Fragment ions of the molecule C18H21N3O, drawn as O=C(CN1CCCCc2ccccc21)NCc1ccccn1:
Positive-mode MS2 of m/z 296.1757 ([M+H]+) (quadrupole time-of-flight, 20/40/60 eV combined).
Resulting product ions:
91.0545 = 0.07; 118.0655 = 0.14; 130.0656 = 0.11; 132.0810 = 0.11; 144.0813 = 0.10; 145.0887 = 0.08; 160.1125 = 1.00; 296.1763 = 0.11.
